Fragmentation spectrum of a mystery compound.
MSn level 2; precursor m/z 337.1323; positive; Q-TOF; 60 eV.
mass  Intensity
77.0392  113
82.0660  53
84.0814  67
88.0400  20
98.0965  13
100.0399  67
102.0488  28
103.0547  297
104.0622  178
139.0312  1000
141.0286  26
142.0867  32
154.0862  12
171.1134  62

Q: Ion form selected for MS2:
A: [M+H]+
Q: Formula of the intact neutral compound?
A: C17H21ClN2O3
Q: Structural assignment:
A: Cc1ccc(CC(=O)N2CCC(CN3CCOC3=O)C2)c(Cl)c1
Q: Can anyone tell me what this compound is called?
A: 3-({1-[2-(2-chloro-4-methylphenyl)acetyl]pyrrolidin-3-yl}methyl)-1,3-oxazolidin-2-one
